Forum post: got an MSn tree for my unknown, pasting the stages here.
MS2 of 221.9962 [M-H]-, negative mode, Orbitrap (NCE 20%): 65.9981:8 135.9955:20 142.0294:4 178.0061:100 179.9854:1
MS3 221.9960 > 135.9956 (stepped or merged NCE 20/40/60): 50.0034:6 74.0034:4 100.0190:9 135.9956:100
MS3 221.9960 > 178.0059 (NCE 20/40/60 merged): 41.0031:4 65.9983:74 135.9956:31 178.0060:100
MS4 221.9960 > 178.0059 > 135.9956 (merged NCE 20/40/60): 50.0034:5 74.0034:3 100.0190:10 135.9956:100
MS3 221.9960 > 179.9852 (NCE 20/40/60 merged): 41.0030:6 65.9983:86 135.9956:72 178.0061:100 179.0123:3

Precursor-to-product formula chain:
C10H5ClNO3- -(CO2)-> C9H5ClNO- -(C2H2O)-> C7H3ClN-
C10H5ClNO3- -(C2H2O)-> C8H3ClNO2-
Assigned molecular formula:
C10H6ClNO3
SMILES:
O=C(O)c1cnoc1-c1ccc(Cl)cc1
